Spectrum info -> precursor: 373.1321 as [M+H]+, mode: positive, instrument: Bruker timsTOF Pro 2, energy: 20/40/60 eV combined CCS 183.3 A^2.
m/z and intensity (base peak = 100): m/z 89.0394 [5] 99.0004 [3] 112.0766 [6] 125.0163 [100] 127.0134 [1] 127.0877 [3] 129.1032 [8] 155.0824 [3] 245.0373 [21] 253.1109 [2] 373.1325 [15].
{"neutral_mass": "372.1241", "formula": "C20H21ClN2O3", "fragments": "245.0373 C14H10ClO2+; 129.1032 C6H13N2O+; 125.0163 C7H6Cl+; 112.0766 C6H10NO+; 89.0394 C7H5+", "diagnostic_ions": "125.0163 = chlorobenzyl", "smiles": "NC(=O)C1CCN(C(=O)c2ccccc2OCc2ccccc2Cl)CC1"}
